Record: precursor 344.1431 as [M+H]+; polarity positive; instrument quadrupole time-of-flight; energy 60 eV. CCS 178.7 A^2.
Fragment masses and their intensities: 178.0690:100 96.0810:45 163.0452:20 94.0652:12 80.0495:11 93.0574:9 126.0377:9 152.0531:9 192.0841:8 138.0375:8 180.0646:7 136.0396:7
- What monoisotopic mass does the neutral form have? 343.1354
- Ion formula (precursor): C18H22N3O2S+
- Give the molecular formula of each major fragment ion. 178.0690 C10H12NS+; 163.0452 C9H9NS+; 152.0531 C8H10NS+; 126.0377 C6H8NS+; 96.0810 C6H10N+; 94.0652 C6H8N+; 93.0574 C6H7N+; 80.0495 C5H6N+
- Assign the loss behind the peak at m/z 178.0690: C8H10N2O2
- Empirical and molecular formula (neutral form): C18H21N3O2S
- Sum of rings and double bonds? 10
- Annotated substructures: carboxylic acid; tertiary amine; pyridine; piperidine; thiazole
- Structural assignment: O=C(O)c1cccnc1CN1CCC(c2nc3c(s2)CCC3)CC1
